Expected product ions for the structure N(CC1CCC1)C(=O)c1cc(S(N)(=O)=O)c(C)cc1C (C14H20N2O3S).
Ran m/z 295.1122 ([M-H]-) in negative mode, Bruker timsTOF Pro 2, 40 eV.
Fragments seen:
61.971	2
78.973	2
79.982	100
121.065	2
184.044	15
231.151	2
267.081	7
295.113	10
Ion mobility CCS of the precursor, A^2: 177.0
